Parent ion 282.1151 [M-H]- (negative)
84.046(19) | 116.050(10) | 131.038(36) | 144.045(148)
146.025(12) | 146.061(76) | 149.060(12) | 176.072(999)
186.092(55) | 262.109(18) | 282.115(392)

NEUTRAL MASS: 283.1220
FORMULA: C14H18FNO4
PRECURSOR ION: C14H17FNO4-
NAME: 3-[2-(2-fluorophenyl)-2-methoxypropanamido]butanoic acid
SMILES: COC(C)(C(=O)NC(C)CC(=O)O)c1ccccc1F
INSTRUMENT: Bruker timsTOF Pro 2
COLLISION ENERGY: 20/40/60 eV combined
CCS: 166.5
